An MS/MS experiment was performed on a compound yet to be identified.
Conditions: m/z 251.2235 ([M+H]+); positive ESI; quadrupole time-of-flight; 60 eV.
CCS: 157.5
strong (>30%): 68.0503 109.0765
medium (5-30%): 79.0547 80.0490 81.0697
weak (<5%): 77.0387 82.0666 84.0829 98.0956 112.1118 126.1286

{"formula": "C14H26N4", "smiles": "Cc1n[nH]c(C)c1CNCC1(N(C)C)CCCC1", "name": "1-({[(3,5-dimethyl-1H-pyrazol-4-yl)methyl]amino}methyl)-N,N-dimethylcyclopentan-1-amine"}
